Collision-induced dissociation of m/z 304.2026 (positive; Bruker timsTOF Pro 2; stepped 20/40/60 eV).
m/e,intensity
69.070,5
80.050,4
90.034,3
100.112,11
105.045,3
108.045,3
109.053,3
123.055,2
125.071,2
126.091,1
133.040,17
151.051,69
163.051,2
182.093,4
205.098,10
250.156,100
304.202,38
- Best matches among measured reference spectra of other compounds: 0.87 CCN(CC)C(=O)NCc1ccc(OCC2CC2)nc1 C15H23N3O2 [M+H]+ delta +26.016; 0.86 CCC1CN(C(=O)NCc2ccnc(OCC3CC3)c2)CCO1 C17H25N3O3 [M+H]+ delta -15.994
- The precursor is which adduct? [M+H]+
- What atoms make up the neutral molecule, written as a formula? C17H25N3O2
- What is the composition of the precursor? C17H26N3O2+
- Fragment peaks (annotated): 250.156 C13H20N3O2+, 205.098 C11H13N2O2+, 182.093 C8H12N3O2+, 151.051 C7H7N2O2+, 133.040 C7H5N2O+, 100.112 C6H14N+, 80.050 C5H6N+, 69.070 C5H9+
- Molecular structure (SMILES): C1CC(CN(C)C(=O)NCc2ccnc(OCC3CC3)c2)C1
- Known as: 3-(cyclobutylmethyl)-1-{[2-(cyclopropylmethoxy)pyridin-4-yl]methyl}-3-methylurea
